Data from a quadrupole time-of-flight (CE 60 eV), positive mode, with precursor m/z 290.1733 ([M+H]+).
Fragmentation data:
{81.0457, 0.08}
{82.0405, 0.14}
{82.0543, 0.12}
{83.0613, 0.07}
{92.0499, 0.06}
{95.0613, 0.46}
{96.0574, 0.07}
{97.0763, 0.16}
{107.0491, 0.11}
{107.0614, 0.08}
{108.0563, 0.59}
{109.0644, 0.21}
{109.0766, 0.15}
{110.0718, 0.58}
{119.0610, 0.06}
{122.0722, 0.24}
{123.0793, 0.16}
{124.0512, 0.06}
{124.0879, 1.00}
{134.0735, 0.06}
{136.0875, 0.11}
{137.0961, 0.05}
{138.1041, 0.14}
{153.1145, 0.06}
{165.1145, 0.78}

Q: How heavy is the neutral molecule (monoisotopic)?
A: 289.1651
Q: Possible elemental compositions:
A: C15H22F3NO (+2.3 ppm), C13H19N7O (+3.2 ppm), C15H25F2NS (-5.4 ppm), C12H23N3O5 (+7.8 ppm), C10H23N7OS (-8.5 ppm); 14 CHNOPSFCl formulas within 10 ppm
Q: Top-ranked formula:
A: C13H19N7O
Q: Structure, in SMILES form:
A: CCn1ncnc1CN1CCN(c2cnn(C)c2)C(=O)C1
